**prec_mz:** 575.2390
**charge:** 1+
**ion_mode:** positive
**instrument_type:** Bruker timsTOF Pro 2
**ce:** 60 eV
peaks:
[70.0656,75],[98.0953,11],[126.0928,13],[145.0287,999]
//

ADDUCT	[2M+H]+
FORMULA	C16H17NO4
FRAGMENTS	145.0287 C9H5O2+, 70.0656 C4H8N+
GROUPS	carboxylic acid; amide; benzene ring; furan
SMILES	CC(CN(C(=O)c1coc2ccccc12)C1CC1)C(=O)O
